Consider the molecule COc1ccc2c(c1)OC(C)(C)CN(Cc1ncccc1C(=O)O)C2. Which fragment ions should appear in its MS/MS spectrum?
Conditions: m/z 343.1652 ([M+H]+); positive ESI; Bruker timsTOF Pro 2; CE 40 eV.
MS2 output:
**+++ over 30%** 135.0562 [C7H7N2O+],136.0406 [C7H6NO2+],189.1030 [C11H13N2O+],207.1135 [C11H15N2O2+]
**++ 5 to 30%** 71.0739 [C4H9N+],92.0505 [C6H6N+],93.0578 [C6H7N+],94.0655 [C6H8N+],108.0454 [C6H6NO+],124.0403 [C6H6NO2+],133.0405 [C7H5N2O+],134.0243 [C7H4NO2+],137.0607 [C8H9O2+],138.0568 [C7H8NO2+],144.0817 [C10H10N+],146.0970 [C10H12N+],147.0562 [C8H7N2O+],151.0513 [C7H7N2O2+],163.1239 [C10H15N2+],190.0874 [C11H12NO2+]
CCS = 179.5
